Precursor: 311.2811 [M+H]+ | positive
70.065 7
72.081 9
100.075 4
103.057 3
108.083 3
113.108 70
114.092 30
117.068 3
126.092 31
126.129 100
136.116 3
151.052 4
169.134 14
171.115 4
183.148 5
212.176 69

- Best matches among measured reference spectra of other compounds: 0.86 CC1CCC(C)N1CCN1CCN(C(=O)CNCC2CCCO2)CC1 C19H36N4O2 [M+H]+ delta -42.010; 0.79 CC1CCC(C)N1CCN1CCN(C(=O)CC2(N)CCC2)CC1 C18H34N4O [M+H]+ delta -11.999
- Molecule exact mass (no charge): 310.2733
- Top-ranked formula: C17H34N4O
- Annotate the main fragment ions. 212.176 C11H22N3O+; 126.129 C8H16N+; 126.092 C7H12NO+; 114.092 C6H12NO+; 113.108 C6H13N2+
- Which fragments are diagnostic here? 70.065 = pyrrolinium (proline/pyrrolidine immonium)
- How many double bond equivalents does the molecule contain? 3
- Assigned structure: CC1CCC(C)N1CCN1CCN(C(=O)C(C)(C)CN)CC1
- Instrument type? Bruker timsTOF Pro 2
- CE: 40 eV
- Collision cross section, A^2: 174.1
